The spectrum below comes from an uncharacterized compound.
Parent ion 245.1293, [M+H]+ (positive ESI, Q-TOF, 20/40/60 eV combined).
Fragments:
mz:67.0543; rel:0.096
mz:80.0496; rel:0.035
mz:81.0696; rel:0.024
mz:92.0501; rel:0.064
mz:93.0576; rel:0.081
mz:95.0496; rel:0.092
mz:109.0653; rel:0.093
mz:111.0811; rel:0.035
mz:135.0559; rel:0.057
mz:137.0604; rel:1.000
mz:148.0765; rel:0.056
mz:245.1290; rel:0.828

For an [M+H]+ ion, the uncharged species has mass 245.1293 - 1.0073 = 244.1220 Da.
10 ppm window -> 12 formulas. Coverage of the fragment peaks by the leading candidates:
C11H17FN2O3 -1.2 ppm, 92%
C12H21O3P -3.3 ppm, 81%
C14H16N2O2 +3.5 ppm, 99%
C9H17ClN6 +7.0 ppm, 20%
C7H13FN8O +9.8 ppm, 37%
C14H16N2O2 was retained as the molecular formula: +3.5 ppm, RDBE 8, best fragment agreement.
Candidate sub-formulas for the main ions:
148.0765 C9H10NO+, loss of C5H7NO
137.0604 C8H9O2+, loss of C6H8N2
135.0559 C7H7N2O+, loss of C7H10O
111.0811 C7H11O+, loss of C7H6N2O
109.0653 C7H9O+, loss of C7H8N2O
95.0496 C6H7O+, loss of C8H10N2O
93.0576 C6H7N+, loss of C8H10NO2
92.0501 C6H6N+, loss of C8H11NO2
67.0543 C5H7+, loss of C9H10N2O2
The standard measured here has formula C14H16N2O2 and structure o1c(C)c(C)c(C(=O)NCc2cccnc2)c1C.
